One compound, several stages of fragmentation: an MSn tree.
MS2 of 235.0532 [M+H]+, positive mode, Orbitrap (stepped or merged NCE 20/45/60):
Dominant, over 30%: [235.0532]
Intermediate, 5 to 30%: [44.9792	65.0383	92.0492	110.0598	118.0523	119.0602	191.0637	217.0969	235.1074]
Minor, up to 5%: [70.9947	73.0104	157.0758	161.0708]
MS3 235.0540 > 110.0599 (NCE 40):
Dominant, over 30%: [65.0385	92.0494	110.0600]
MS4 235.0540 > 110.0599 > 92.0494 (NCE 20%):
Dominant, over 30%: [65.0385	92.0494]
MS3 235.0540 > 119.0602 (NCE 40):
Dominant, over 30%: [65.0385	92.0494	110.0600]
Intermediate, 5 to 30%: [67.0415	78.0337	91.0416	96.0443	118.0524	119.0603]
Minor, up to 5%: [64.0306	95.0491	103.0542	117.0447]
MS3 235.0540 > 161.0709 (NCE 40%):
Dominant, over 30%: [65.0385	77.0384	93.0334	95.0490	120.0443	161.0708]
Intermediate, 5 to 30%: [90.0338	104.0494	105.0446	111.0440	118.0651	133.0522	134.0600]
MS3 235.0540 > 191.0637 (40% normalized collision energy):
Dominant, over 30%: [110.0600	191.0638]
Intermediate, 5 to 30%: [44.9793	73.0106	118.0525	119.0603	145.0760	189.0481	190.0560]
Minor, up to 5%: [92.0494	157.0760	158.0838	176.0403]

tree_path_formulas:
C11H11N2O2S+ -(CO2)-> C10H11N2S+
Chemical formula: C11H10N2O2S
What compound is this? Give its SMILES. Cc1nc(Cc2ccccn2)sc1C(=O)O
